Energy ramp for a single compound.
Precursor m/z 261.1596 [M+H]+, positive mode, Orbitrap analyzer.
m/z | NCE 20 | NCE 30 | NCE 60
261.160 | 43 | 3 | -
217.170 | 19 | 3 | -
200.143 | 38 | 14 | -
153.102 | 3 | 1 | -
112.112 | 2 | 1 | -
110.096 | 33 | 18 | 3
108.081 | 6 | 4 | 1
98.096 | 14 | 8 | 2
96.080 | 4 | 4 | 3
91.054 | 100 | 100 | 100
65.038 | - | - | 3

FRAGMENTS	217.170 C14H21N2+; 200.143 C14H18N+; 110.096 C7H12N+; 98.096 C6H12N+; 91.054 C7H7+
FORMULA	C15H20N2O2
SMILES	CC1CN(C(=O)OCc2ccccc2)C12CCNC2
NAME	Benzyl (3S,4R)-3-methyl-1,6-diazaspiro[3.4]octane-1-carboxylate
